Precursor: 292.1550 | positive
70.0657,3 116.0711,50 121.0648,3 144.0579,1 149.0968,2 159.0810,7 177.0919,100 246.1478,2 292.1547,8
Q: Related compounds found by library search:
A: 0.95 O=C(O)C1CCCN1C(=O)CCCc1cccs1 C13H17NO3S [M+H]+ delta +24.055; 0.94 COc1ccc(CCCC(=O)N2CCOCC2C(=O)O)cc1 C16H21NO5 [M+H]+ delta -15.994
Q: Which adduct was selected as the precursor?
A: [M+H]+
Q: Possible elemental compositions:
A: C9H21N7O2S (-0.1 ppm), C13H22FNO5 (-1.6 ppm), C16H21NO4 (+2.3 ppm), C9H18FN7O3 (+7.6 ppm), C7H20F3N7S (+8.3 ppm); 17 CHNOPSFCl formulas within 10 ppm
Q: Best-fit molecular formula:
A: C16H21NO4
Q: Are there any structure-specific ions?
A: 121.0648 = methoxybenzyl, 70.0657 = pyrrolinium (proline/pyrrolidine immonium)
Q: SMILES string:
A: COc1ccc(CCCC(=O)N2CCCC2C(=O)O)cc1
Q: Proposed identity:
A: (2R)-1-[4-(4-methoxyphenyl)butanoyl]pyrrolidine-2-carboxylic acid
Q: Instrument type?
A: Bruker timsTOF Pro 2
Q: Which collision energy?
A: 20 eV
